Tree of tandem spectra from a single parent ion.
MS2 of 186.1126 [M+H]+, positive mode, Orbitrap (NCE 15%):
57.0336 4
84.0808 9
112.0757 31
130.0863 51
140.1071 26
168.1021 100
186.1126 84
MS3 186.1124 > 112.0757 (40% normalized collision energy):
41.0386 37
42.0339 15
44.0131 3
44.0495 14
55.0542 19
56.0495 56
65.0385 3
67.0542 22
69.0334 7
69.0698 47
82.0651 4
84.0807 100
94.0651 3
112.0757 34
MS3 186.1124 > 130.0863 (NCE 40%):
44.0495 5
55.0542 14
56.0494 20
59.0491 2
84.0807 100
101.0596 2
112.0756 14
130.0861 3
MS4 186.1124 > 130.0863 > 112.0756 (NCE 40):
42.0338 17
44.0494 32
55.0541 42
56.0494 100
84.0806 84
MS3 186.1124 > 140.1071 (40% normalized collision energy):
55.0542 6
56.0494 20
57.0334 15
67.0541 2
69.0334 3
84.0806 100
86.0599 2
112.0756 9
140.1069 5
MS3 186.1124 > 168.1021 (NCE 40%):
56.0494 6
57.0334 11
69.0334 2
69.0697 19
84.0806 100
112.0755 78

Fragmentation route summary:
C9H16NO3+ -(C3H6O2)-> C6H10NO+
C9H16NO3+ -(C3H4O)-> C6H12NO2+ -(H2O)-> C6H10NO+
C9H16NO3+ -(CH2O2)-> C8H14NO+
C9H16NO3+ -(H2O)-> C9H14NO2+
FORMULA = C9H15NO3
SMILES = C1CC(C(=O)O)CN(C(=O)CC)C1
